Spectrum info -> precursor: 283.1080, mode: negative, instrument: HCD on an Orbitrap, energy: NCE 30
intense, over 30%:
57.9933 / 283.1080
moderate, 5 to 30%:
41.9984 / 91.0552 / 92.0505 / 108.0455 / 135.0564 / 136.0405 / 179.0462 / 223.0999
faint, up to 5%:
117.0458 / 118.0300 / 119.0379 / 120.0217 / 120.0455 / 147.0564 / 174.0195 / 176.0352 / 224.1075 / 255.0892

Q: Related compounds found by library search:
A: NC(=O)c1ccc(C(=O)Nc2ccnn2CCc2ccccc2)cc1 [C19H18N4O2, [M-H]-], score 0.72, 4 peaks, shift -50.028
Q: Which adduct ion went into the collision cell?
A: [M-H]-
Q: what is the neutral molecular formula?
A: C16H16N2O3
Q: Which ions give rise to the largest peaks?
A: 223.0999 C15H13NO-, 179.0462 C8H7N2O3-, 136.0405 C7H6NO2-, 135.0564 C7H7N2O-, 108.0455 C6H6NO-, 92.0505 C6H6N-, 57.9933 CNO2-, 41.9984 CNO-
Q: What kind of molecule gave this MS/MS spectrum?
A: Benzoic acids and derivatives
Q: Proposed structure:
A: O=C(NO)c1cccc(C(=O)NCCc2ccccc2)c1
